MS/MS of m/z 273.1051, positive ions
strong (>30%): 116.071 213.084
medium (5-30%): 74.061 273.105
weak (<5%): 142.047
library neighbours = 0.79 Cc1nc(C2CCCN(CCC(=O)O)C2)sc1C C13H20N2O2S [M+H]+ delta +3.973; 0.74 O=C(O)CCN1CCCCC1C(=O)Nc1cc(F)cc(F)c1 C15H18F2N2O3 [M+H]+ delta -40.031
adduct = [M+H]+
neutral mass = 272.0972
formula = C12H14F2N2O3
neutral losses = C2H4O2 (acetic acid) to 213.084
groups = carboxylic acid, amide, tertiary amine, benzene ring, aryl fluoride
smiles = CN(CCC(=O)O)CC(=O)Nc1cc(F)cc(F)c1
instrument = Bruker timsTOF Pro 2
collision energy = 20 eV
ccs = 164.4
